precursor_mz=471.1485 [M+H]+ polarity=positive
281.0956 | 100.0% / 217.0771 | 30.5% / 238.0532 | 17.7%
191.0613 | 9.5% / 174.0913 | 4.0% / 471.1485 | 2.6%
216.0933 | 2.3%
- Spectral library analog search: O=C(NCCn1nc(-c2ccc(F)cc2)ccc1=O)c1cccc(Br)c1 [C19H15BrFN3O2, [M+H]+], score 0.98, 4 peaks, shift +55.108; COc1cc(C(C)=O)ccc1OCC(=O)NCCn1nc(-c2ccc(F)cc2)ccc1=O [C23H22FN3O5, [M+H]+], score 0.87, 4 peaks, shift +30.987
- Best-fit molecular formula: C23H23FN4O4S
- Which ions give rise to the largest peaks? 281.0956 C13H17N2O3S+; 238.0532 C11H12NO3S+; 217.0771 C12H10FN2O+; 191.0613 C10H8FN2O+
- Write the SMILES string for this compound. O=C(NCCn1nc(-c2ccc(F)cc2)ccc1=O)c1ccc(S(=O)(=O)N2CCCC2)cc1
- Which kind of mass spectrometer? Orbitrap ID-X
- Energy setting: NCE 30%
